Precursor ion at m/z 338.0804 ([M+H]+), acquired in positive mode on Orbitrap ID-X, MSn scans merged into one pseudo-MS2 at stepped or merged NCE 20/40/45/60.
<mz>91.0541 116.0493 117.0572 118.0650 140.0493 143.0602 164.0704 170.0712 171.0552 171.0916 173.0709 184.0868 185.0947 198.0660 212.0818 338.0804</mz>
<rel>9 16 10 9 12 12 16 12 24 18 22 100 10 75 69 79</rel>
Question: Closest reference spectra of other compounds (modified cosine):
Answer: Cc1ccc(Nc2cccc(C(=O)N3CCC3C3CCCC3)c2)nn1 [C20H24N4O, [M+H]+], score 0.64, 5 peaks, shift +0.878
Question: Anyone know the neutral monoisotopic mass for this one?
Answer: 337.0732
Question: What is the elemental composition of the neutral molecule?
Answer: C14H15N3O5S
Question: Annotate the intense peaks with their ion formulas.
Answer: 212.0818 C12H10N3O+, 198.0660 C11H8N3O+, 184.0868 C11H10N3+, 173.0709 C10H9N2O+, 171.0552 C10H7N2O+, 170.0712 C10H8N3+, 143.0602 C9H7N2+, 116.0493 C8H6N+
Question: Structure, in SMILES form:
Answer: CC(C(=O)Nc1cccc(-n2ccc(C(=O)O)n2)c1)S(C)(=O)=O
Question: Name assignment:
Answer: 1-[3-(2-methanesulfonylpropanamido)phenyl]-1H-pyrazole-3-carboxylic acid
